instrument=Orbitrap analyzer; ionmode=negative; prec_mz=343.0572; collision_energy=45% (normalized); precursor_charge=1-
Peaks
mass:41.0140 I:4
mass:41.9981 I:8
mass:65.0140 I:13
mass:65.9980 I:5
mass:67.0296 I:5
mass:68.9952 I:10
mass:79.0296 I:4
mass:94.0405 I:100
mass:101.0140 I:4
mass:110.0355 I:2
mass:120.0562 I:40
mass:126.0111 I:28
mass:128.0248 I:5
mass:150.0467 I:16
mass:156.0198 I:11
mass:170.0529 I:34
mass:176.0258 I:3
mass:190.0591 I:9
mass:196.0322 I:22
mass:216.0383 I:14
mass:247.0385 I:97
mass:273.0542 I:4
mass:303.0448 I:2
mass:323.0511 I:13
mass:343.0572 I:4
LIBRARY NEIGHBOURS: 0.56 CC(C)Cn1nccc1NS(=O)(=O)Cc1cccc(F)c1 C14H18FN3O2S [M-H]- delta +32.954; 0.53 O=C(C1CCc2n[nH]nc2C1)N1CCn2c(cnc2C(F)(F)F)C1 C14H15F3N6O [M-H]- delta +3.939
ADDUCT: [M-H]-
CANDIDATE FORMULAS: C12H9ClN10O (-1.3 ppm), C14H12ClF3N4O (-2.0 ppm), C10H13F4N4O3P (-4.8 ppm); 63 CHNOPSFCl formulas within 5 ppm
FORMULA: C14H12ClF3N4O
PRECURSOR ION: C14H11ClF3N4O-
SMILES: O=C(Nc1ccc(Cl)cc1)c1cnn2c1NCCC2C(F)(F)F
